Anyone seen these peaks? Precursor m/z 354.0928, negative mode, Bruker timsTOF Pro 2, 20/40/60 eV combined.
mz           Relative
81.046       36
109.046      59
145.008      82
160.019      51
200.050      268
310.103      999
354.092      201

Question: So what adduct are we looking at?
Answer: [M-H]-
Question: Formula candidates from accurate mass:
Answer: C15H18FN3O4S (-0.4 ppm), C12H22ClF4NO2S (+1.4 ppm), C14H16F2N5O2P (-2.5 ppm), C9H16F2N7O4P (+8.8 ppm); 94 CHNOPSFCl formulas within 10 ppm
Question: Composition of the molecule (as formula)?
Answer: C15H18FN3O4S
Question: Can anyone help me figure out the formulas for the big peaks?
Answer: 310.103 C14H17FN3O2S-, 200.050 C7H10N3O2S-, 160.019 C4H6N3O2S-, 145.008 C4H5N2O2S-, 109.046 C7H6F-
Question: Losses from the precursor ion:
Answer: CO2 (carbon dioxide) to 310.103
Question: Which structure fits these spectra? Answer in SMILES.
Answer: CCC(Cc1ccc(F)cc1)NS(=O)(=O)c1c(C(=O)O)cnn1C
